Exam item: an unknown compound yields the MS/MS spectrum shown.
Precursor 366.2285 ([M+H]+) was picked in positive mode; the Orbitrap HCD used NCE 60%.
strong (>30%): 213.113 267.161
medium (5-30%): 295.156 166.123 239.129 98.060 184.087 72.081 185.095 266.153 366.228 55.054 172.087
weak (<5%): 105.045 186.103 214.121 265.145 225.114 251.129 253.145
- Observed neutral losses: C4H9N (pyrrolidine) to 295.156
- Which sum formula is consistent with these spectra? C21H27N5O
- Report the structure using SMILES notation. C1CC(C(=O)N2CCCC2)CCN1c1cc(CC)nc(-c2ccccn2)n1
